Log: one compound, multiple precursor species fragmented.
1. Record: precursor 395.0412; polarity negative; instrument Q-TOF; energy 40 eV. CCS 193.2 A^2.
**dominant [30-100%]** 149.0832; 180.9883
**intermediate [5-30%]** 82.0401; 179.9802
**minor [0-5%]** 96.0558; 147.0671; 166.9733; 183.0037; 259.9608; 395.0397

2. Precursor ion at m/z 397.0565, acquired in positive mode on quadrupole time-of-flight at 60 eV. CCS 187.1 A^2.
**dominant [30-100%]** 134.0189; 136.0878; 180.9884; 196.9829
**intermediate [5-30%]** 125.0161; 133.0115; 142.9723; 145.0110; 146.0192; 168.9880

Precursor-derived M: 396.0485 from 395.0412 as [M-H]-; 396.0492 from 397.0565 as [M+H]+.
1. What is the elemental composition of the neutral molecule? C16H17ClN4O2S2
2. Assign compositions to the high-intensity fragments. from the [M-H]- precursor, 259.9608 C9H7ClNO2S2-; 180.9883 C9H6ClS-; 179.9802 C9H5ClS-; 149.0832 C7H9N4-; 82.0401 C3H4N3-
3. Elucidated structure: Cc1nc2n(n1)CCCC2NS(=O)(=O)c1c(C)sc2ccc(Cl)cc12
4. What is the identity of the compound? 5-chloro-2-methyl-N-{2-methyl-5H,6H,7H,8H-[1,2,4]triazolo[1,5-a]pyridin-8-yl}-1-benzothiophene-3-sulfonamide
